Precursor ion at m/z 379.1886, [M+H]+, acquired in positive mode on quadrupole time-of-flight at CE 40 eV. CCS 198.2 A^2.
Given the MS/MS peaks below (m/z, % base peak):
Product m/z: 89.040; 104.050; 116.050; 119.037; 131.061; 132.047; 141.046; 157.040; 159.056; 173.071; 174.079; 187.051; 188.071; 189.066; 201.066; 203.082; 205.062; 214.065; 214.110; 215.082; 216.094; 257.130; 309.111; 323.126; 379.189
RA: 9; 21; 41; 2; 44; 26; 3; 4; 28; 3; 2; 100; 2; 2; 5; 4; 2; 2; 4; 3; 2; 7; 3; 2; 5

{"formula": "C20H22N6O2", "smiles": "Cn1cc(-c2noc(-c3cc(C4CC4)nc4onc(CC(C)(C)C)c34)n2)cn1"}
